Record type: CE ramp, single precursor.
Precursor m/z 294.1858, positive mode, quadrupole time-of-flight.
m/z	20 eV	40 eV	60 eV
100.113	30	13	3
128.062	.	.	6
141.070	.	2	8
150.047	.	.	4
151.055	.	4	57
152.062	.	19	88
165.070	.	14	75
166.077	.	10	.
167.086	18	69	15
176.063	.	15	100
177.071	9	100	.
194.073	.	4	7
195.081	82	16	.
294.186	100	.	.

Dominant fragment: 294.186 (C20H24NO+) at low energy, 176.063 (C14H8+) at high energy.
Question: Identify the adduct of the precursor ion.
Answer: [M+H-H2O]+
Question: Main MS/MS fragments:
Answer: 195.081 C14H11O+, 177.071 C14H9+, 176.063 C14H8+, 167.086 C13H11+, 166.077 C13H10+, 165.070 C13H9+, 152.062 C12H8+, 151.055 C12H7+
Question: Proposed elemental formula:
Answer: C20H25NO2
Question: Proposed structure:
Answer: c1ccc(C2CC2C(=O)N(CC)CC(C)(C)O)c2ccccc12
